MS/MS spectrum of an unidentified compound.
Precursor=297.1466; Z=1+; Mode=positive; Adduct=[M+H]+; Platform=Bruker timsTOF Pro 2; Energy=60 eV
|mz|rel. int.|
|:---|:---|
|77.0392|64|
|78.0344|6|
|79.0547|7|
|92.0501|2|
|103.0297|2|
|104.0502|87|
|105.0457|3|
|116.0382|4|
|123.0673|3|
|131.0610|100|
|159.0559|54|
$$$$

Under [M+H]+, neutral M equals 297.1466 - 1.0073 = 296.1393 Da.
Accurate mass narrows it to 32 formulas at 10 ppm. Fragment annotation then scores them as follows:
C12H17FN6O2 -1.3 ppm, 100%
C15H16N6O +2.6 ppm, 100%
C13H21N4O2P -3.0 ppm, 100%
Parsimony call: C15H16N6O (+2.6 ppm, RDBE 11) beats C12H17FN6O2, which covers the fragments equally but needs more heteroatom kinds.
Given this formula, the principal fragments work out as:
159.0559 C9H7N2O+, loss of C6H10N4
131.0610 C8H7N2+, loss of C7H10N4O
116.0382 C7H4N2+, loss of C8H13N4O
Assign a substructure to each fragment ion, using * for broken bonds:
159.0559 *C(=O)c1cn2ccc(C)cc2n1
131.0610 *c1cn2ccc(C)cc2n1
116.0382 *c1ccn2cc(*)nc2c1
Record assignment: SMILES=Cc1ccn2cc(C(=O)N3CCn4c(C)nnc4C3)nc2c1; formula=C15H16N6O
